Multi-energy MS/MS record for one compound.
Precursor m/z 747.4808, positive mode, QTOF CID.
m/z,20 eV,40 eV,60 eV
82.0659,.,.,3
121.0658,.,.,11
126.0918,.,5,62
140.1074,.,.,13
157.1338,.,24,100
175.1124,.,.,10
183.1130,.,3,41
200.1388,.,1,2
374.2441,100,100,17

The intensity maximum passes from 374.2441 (C21H32N3O3+) at low energy to 157.1338 (C8H17N2O+) at high energy.
1. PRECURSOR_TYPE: [2M+H]+
2. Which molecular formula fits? C21H31N3O3
3. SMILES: CNC(=O)CC1CCN(C(=O)NCC2(c3ccccc3OC)CCC2)CC1
